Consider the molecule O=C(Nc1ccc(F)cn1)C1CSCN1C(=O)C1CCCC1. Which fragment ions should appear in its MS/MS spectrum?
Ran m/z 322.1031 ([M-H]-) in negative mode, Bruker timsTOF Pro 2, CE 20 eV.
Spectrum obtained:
         m/z    intensity
=========================
    322.1036          100
    276.1153           18
    226.0458           74
    207.0935            3
    197.0189           45
    180.0584           40
    164.0723           16
    152.0712            7
    138.0925            5
    111.0363           20
